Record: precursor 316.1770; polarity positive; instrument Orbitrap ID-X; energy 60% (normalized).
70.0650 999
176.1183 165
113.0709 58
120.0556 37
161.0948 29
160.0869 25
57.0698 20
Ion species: [M+H]+
What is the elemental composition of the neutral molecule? C16H21N5O2
Inferred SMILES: CC(C)(C)c1cn2nc(C(=O)N3CCCC3C(N)=O)ccc2n1
Known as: 1-{2-tert-butylimidazo[1,2-b]pyridazine-6-carbonyl}pyrrolidine-2-carboxamide
